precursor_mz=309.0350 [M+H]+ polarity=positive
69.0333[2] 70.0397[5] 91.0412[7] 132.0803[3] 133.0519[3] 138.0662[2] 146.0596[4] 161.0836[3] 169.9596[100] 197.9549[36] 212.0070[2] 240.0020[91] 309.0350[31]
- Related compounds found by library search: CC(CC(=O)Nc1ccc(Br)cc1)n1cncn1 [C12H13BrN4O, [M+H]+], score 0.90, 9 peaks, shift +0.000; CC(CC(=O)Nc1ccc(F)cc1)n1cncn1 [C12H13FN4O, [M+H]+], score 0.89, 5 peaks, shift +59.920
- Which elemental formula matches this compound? C12H13BrN4O
- What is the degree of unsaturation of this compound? 8
- What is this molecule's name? N-(4-bromophenyl)-2-methyl-3-(1H-1,2,4-triazol-1-yl)propanamide
- What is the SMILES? CC(Cn1cncn1)C(=O)Nc1ccc(Br)cc1
- MS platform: Orbitrap ID-X
- Collision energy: merged NCE 20/30/60
